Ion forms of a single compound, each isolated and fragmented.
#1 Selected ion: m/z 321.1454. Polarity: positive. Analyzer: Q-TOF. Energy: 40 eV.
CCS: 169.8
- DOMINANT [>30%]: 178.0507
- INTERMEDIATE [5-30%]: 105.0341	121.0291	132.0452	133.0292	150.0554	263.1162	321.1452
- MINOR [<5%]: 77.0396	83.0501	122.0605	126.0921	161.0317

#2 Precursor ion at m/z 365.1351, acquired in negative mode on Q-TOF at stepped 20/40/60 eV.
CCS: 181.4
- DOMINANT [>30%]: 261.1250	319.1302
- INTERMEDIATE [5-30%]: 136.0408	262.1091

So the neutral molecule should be 320.1381 from 321.1454 as [M+H]+, 320.1369 from 365.1351 as [M+HCOO]-.
Formula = C16H20N2O5
Fragments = from the [M+HCOO]- precursor, 319.1302 C16H19N2O5-; 262.1091 C14H16NO4-; 261.1250 C14H17N2O3-; 136.0408 C7H6NO2-
Smiles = NC(=O)COc1cccc(C(=O)N2CCOCC23CCOC3)c1
